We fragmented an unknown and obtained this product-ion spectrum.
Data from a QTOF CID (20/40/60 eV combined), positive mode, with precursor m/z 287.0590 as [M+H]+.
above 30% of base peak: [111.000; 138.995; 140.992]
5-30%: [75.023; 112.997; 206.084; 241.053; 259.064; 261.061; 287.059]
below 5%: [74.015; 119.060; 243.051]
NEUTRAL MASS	286.0509
PRECURSOR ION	C15H12ClN2O2+
FRAGMENTS	259.064 C14H12ClN2O+; 206.084 C14H10N2+; 138.995 C7H4ClO+; 111.000 C6H4Cl+; 75.023 C6H3+
NEUTRAL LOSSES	CO (carbon monoxide) to 259.064
FORMULA	C15H11ClN2O2
RDBE	11
SMILES	O=C1CN(C(=O)c2ccc(Cl)cc2)c2ccccc2N1
